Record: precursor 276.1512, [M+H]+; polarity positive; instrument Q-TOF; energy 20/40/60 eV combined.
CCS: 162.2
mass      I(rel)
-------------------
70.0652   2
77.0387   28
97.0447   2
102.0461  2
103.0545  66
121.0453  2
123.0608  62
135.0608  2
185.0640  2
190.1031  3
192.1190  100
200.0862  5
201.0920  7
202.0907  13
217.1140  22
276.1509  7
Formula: C15H18FN3O
Smiles: Cc1nnc(CN(CCc2cccc(F)c2)C2CC2)o1
